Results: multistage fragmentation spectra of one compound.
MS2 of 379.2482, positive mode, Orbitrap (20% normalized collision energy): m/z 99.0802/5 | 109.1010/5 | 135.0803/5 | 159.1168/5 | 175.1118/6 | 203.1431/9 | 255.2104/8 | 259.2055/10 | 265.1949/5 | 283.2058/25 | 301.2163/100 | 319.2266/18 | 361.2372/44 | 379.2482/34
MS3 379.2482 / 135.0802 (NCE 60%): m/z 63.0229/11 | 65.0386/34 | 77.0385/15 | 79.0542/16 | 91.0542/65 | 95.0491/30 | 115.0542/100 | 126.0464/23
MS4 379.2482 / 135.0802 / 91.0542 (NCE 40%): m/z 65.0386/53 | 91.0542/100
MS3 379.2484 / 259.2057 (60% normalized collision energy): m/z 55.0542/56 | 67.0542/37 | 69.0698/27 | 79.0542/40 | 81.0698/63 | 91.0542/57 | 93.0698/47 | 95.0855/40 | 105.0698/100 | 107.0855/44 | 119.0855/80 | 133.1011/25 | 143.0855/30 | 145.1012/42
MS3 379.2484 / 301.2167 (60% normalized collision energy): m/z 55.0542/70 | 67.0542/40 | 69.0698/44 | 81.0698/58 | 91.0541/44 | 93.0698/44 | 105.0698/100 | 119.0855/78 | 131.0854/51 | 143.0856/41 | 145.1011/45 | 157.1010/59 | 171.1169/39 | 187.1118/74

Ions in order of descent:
C22H35O5+, minus C13H24O4 gives C9H11O+, minus C2H4O gives C7H7+
C22H35O5+, minus C4H8O4 gives C18H27O+
C22H35O5+, minus C2H6O3 gives C20H29O2+
Adduct	[M+H]+
Formula	C22H34O5
Class	Lipids and lipid-like molecules > Prenol lipids > Diterpenoids
Smiles	CC(=O)OCC1=CC(=O)CC2C1(C)CCC(C)C2(C)CCC(C)CC(=O)O
